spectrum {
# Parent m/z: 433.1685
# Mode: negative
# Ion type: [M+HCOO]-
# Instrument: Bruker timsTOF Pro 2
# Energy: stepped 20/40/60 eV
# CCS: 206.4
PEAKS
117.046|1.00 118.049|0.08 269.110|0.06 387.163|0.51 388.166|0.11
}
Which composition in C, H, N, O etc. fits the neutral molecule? C23H21FN4O. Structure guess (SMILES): c1cccc2ncn(CC(NC(=O)NCc3ccccc3)c3ccc(F)cc3)c12.
